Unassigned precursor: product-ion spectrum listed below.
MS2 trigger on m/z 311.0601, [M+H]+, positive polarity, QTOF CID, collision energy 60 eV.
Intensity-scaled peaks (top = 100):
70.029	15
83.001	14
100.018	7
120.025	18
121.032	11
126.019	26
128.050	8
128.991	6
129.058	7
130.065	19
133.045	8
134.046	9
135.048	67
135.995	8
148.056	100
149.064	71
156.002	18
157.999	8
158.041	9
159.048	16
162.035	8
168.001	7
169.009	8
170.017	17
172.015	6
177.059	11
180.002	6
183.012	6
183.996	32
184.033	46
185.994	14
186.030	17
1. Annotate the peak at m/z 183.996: C8H4ClFNO+
2. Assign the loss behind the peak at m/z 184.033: C5H5NO3
3. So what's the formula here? C14H12ClFN2O3
4. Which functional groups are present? amide; methoxy; benzene ring; aryl fluoride; aryl chloride
5. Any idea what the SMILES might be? COc1cc(C(=O)N2CCCc3cc(Cl)cc(F)c32)on1
